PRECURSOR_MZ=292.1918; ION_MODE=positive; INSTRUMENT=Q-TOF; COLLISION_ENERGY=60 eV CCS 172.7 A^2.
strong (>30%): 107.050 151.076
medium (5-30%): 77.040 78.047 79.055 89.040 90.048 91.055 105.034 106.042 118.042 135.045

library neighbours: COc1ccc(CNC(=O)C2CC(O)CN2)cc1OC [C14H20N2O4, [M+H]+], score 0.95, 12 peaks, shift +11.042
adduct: [M+H]+
candidate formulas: C14H26FNO4 (-0.2 ppm), C17H25NO3 (+3.7 ppm), C15H22FN5 (-4.8 ppm), C12H26ClN5O (+6.6 ppm), C12H23F2N5O (-8.7 ppm); 10 CHNOPSFCl formulas within 10 ppm
formula: C17H25NO3
fragments: 151.076 C9H11O2+, 135.045 C8H7O2+, 107.050 C7H7O+
diagnostic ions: 107.050 = hydroxybenzyl; 91.055 = benzyl/tropylium; 77.040 = phenyl
smiles: COc1ccc(CN2CCOC3(CCCC3)C2)cc1OC
